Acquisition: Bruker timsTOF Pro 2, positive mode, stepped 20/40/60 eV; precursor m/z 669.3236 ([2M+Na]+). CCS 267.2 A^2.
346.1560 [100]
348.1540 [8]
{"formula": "C16H25N3O2S"}
